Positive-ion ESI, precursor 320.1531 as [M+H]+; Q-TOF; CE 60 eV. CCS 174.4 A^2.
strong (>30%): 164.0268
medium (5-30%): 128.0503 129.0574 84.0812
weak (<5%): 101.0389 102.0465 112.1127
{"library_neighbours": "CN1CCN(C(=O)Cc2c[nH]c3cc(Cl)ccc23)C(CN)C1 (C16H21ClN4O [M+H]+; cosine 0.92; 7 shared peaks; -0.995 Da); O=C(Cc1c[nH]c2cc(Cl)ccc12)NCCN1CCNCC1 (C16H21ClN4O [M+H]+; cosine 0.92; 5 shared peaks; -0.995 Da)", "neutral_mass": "319.1451", "candidate_formulas": "C14H23ClFN3O2 (-1.4 ppm), C17H22ClN3O (+2.1 ppm), C14H22FNO6 (+8.5 ppm); 34 CHNOPSFCl formulas within 10 ppm", "formula": "C17H22ClN3O", "fragments": "164.0268 C9H7ClN+, 129.0574 C9H7N+, 128.0503 C9H6N+", "smiles": "CN(C)C1CCCC1NC(=O)Cc1c[nH]c2ccc(Cl)cc12"}
